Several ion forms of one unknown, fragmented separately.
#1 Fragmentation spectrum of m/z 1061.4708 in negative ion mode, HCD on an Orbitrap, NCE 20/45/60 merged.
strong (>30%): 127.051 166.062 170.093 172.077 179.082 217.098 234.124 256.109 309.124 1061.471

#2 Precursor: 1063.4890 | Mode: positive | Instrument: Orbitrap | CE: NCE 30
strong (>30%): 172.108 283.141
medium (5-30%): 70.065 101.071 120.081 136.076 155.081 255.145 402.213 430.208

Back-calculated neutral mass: 1062.4781 from 1061.4708 as [M-H]-, 1062.4817 from 1063.4890 as [M+H]+.
{"formula": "C54H66N10O13", "fragments": "from the [M+H]+ precursor, 136.076 C8H10NO+; 120.081 C8H10N+; 70.065 C4H8N+", "name": "chemerin C-terminal peptide", "smiles": "CC(NC(=O)C(Cc1ccccc1)NC(=O)C(CCC(N)=O)NC(=O)CNC(=O)C1CCCN1C(=O)C(Cc1ccccc1)NC(=O)C(N)Cc1ccc(O)cc1)C(=O)NC(Cc1ccccc1)C(=O)NC(CO)C(=O)O"}
